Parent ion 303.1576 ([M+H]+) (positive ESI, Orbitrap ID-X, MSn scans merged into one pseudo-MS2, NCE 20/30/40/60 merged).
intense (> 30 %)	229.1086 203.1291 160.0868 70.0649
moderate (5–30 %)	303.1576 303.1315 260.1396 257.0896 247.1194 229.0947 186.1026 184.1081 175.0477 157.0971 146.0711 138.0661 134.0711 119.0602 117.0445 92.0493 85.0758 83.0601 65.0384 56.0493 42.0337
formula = C14H18N6O2
smiles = CCOC(=O)N1CCN(c2nnnn2-c2ccccc2)CC1
name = ethyl 4-(1-phenyl-1H-tetraazol-5-yl)-1-piperazinecarboxylate
